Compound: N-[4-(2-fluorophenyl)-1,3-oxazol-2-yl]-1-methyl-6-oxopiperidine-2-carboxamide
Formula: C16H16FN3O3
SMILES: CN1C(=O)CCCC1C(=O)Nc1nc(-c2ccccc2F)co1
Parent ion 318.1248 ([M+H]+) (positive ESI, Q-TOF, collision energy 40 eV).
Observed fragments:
(112.0765, 100)(C6H10NO+)  (179.0623, 56)(C9H8FN2O+)  (84.0811, 21)(C5H10N+)  (136.0563, 8)(C8H7FN+)  (109.0456, 6)(C7H6F+)  (116.0504, 2)
